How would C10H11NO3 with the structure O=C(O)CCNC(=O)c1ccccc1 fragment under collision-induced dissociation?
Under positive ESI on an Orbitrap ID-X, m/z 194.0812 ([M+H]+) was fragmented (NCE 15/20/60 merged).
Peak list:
# +++ above 30% of base peak
95.049	105.033	176.071
# ++ 5-30%
72.044	77.038	134.060	194.081
# + below 5%
51.023	53.038
